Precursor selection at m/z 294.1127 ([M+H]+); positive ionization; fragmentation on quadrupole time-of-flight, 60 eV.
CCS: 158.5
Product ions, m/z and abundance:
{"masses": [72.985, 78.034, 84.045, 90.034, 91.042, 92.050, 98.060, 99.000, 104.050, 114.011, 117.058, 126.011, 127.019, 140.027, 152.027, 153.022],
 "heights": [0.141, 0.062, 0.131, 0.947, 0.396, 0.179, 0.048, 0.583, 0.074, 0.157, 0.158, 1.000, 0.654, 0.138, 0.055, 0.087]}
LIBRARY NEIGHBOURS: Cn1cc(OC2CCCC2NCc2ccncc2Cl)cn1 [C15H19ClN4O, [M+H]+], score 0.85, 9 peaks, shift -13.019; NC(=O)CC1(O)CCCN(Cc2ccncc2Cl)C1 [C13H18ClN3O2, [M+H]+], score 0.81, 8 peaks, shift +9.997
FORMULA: C13H16ClN5O
PRECURSOR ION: C13H17ClN5O+
RDBE: 8
GROUPS: tertiary amine; pyridine; morpholine; aryl chloride
SMILES: Clc1cccnc1CN1CCOC(Cn2ccnn2)C1
